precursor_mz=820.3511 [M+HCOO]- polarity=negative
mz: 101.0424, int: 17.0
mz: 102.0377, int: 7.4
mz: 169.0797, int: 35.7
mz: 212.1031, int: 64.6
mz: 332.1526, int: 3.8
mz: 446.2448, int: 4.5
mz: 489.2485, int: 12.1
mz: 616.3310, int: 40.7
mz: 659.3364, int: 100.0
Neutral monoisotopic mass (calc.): 775.3550. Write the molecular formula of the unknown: C40H53N7O5S2. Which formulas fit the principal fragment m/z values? 212.1031 C9H14N3O3-; 169.0797 C8H13N2S-. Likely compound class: Amino acids, peptides, and analogues. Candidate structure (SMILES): CC(C)c1nc(CN(C)C(=O)NC(CCN2CCOCC2)C(=O)NC(CCC(Cc2ccccc2)NC(=O)OCc2cncs2)Cc2ccccc2)cs1. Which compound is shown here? Cobicistat. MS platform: Orbitrap ID-X. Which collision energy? merged NCE 15/20/60.
